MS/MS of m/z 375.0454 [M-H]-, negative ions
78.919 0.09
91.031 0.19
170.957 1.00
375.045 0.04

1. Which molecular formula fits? C16H17BrN4O2
2. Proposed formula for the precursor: C16H16BrN4O2-
3. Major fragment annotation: 170.957 C5H4BrN2-, 91.031 C5H3N2-, 78.919 Br-
4. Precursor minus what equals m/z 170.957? C11H12N2O2
5. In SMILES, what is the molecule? C(NC(=O)Nc1ccncc1Br)(c1ccc(OC)nc1)C1CC1
6. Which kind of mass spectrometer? Bruker timsTOF Pro 2
7. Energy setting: 20/40/60 eV combined
8. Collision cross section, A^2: 184.6
